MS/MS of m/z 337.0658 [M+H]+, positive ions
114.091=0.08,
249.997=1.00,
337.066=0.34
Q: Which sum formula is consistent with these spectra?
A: C14H17BrN4O
Q: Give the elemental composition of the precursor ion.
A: C14H18BrN4O+
Q: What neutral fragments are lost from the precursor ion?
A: C4H9NO (morpholine) to 249.997
Q: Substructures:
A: tertiary amine, pyridine, morpholine, aryl bromide
Q: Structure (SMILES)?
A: c12cccnc1c(NCCN1CCOCC1)ncc2Br
Q: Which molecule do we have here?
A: 5-bromo-N-[2-(morpholin-4-yl)ethyl]-1,7-naphthyridin-8-amine
Q: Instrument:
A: Orbitrap ID-X
Q: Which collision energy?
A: 20% (normalized)
